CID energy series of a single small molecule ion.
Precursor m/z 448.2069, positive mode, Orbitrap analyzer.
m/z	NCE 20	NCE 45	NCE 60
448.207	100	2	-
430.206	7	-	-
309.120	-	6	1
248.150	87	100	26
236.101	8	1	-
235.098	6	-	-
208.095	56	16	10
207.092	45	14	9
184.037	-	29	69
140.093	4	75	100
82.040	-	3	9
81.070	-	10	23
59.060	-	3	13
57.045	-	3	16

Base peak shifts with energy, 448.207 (C21H25F3N7O+) first, then 140.093 (C5H10N5+) at the top of the ramp.
What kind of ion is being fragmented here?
[M+H]+
Q: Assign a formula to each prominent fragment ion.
248.150 C12H18N5O+, 207.092 C14H11N2+, 184.037 C9H5F3N+, 140.093 C5H10N5+, 81.070 C6H9+
Formula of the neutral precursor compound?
C21H24F3N7O
Resolved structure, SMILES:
c1(C(F)(F)F)cc(C#N)ccc1CNC(=O)C1CCCC(Nc2nc(C)nc(NC)n2)C1
